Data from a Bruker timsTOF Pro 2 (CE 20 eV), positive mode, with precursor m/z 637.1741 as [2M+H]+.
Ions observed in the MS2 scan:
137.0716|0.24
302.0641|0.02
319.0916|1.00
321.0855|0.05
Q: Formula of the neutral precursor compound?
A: C16H15FN2O2S
Q: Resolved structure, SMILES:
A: NC(=O)c1cccc(NC(=O)CCSc2ccc(F)cc2)c1
